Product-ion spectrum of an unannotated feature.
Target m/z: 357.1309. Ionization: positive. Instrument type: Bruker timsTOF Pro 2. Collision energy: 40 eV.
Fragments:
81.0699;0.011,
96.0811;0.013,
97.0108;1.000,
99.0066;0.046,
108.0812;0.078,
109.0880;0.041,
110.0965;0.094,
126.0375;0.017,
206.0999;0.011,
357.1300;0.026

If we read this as [M+H]+, the neutral should be 357.1309 - 1.0073 = 356.1236 Da.
Filtering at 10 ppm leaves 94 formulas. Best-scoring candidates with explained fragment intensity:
C14H18F2N6OS +1.5 ppm, 100%
C11H19F3N6O2S -1.7 ppm, 100%
C16H24N2O3S2 +2.2 ppm, 100%
Candidate C16H24N2O3S2 preferred (+2.2 ppm, RDBE 6); candidates such as C14H18F2N6OS achieve the same coverage only with more heteroatom kinds.
Here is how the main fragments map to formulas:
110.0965 C7H12N+, loss of C9H13NO3S2
109.0880 C7H11N+, loss of C9H14NO3S2
108.0812 C7H10N+, loss of C9H15NO3S2
97.0108 C5H5S+, loss of C11H20N2O3S
Cleavage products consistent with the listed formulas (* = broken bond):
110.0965 *C1CC12CCNCC2
109.0880 *C1CC12CCNCC2
108.0812 *C1CC12CCNCC2
97.0108 *Cc1ccsc1
Conclusion: N-{6-azaspiro[2.5]octan-1-yl}-2-(ethanesulfonyl)-N-[(thiophen-3-yl)methyl]acetamide, C16H24N2O3S2, c1cc(CN(C(=O)CS(=O)(=O)CC)C2CC23CCNCC3)cs1.
